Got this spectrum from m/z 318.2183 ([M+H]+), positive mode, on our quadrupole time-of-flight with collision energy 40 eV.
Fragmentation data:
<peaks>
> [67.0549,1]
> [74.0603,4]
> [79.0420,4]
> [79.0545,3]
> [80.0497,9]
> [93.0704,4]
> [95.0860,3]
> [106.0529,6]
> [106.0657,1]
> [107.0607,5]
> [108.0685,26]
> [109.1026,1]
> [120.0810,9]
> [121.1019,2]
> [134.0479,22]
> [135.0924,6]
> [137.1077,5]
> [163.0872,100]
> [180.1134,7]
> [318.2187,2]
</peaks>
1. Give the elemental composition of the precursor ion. C18H28N3O2+
2. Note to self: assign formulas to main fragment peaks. 163.0872 C9H11N2O+; 134.0479 C7H6N2O+; 120.0810 C8H10N+; 108.0685 C6H8N2+; 80.0497 C5H6N+
3. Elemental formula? C18H27N3O2
4. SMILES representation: CCC(NC(=O)NC1CCOC2(CCCC2)C1)c1ccncc1
